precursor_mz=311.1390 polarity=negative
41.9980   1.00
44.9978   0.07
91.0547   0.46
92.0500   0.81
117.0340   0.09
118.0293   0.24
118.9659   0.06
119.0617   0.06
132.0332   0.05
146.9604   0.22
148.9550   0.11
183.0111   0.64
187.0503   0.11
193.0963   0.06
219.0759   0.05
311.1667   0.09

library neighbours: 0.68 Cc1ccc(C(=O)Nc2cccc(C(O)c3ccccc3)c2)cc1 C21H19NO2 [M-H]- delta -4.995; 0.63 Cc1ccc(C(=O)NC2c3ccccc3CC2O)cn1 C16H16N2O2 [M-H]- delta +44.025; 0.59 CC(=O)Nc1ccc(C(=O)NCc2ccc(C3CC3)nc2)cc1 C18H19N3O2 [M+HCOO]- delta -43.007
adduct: [M-H]-
formula: C18H20N2O3
diagnostic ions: 41.9980 = cyanate
smiles: COCCNC(=O)c1cccc(NC(=O)Cc2ccccc2)c1
instrument: Orbitrap ID-X
collision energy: NCE 60%
